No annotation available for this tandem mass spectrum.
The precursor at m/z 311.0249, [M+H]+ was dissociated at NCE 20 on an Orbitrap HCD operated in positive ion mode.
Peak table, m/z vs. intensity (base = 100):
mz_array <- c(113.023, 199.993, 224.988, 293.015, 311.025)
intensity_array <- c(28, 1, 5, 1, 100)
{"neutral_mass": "310.0179", "precursor_ion": "C13H12ClN2O3S+", "fragments": "224.988 C9H6ClN2OS+, 113.023 C5H5O3+", "formula": "C13H11ClN2O3S", "rdbe": "9", "groups": "amide; benzene ring; thiazole; aryl chloride", "smiles": "Cc1ccc(Cl)c2sc(NC(=O)C3=COCCO3)nc12"}
